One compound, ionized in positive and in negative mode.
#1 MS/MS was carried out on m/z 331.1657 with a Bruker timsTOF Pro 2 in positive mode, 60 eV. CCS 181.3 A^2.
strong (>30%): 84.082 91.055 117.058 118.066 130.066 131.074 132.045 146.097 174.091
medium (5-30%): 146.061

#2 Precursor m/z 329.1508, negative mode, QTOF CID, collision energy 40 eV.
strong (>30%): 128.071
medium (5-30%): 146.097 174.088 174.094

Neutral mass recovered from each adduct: 330.1584 from 331.1657 as [M+H]+, 330.1581 from 329.1508 as [M-H]-.
FORMULA: C18H22N2O4
FRAGMENTS: from the [M-H]- precursor, 146.097 C10H12N-; 128.071 C6H10NO2-
SMILES: Cc1ccc(N2CCC(C(=O)N3CCC(C)(C(=O)O)C3)C2=O)cc1
